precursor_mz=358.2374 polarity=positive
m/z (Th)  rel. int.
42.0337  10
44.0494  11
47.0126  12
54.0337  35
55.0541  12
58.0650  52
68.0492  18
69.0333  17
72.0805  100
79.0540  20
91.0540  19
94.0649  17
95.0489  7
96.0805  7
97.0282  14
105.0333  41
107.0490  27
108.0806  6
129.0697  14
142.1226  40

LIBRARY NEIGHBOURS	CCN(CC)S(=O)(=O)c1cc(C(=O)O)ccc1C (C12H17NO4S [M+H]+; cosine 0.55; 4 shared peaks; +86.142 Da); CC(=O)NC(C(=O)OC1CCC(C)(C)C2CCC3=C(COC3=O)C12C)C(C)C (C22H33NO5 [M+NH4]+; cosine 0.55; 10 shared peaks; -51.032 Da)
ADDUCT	[M+H]+
NEUTRAL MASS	357.2304
FORMULA	C22H31NO3
PRECURSOR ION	C22H32NO3+
FRAGMENTS	142.1226 C8H16NO+, 107.0490 C7H7O+, 105.0333 C7H5O+, 91.0540 C7H7+, 79.0540 C6H7+, 72.0805 C4H10N+, 58.0650 C3H8N+, 54.0337 C3H4N+
RDBE	8
CLASS	Benzenoids > Benzene and substituted derivatives
SMILES	CCN(CC)CC#CCOC(=O)C(O)(c1ccccc1)C1CCCCC1
NAME	oxybutynin
INSTRUMENT	Orbitrap ID-X
COLLISION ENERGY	NCE 60
